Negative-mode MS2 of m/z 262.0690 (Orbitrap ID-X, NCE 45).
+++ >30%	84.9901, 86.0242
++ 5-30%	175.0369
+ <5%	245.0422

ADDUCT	[M-H]-
FORMULA	C11H12F3NO3
FRAGMENTS	86.0242 C3H4NO2-; 84.9901 CF3O-
GROUPS	carboxylic acid, primary amine, benzene ring, trifluoromethyl
SMILES	CC(N)(Cc1ccc(OC(F)(F)F)cc1)C(=O)O
